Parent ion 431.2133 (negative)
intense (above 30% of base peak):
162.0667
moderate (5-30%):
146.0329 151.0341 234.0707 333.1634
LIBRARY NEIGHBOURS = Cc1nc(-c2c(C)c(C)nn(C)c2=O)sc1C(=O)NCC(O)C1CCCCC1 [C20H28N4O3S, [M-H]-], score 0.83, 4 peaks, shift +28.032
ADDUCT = [M-H]-
CANDIDATE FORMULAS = C15H38ClN6O2PS (+0.6 ppm), C22H32N4O3S (+2.5 ppm), C17H33ClN8OS (+4.4 ppm), C13H32N6O10 (+6.0 ppm), C14H33FN6O6S (+9.1 ppm); 119 CHNOPSFCl formulas within 10 ppm
FORMULA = C22H32N4O3S
PRECURSOR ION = C22H31N4O3S-
GROUPS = amide, thiazole
SMILES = Cc1nc(-c2c(C)c(C)nn(C)c2=O)sc1C(=O)NCC1CCCOC1C(C)(C)C
INSTRUMENT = Bruker timsTOF Pro 2
COLLISION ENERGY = 60 eV
CCS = 218.6
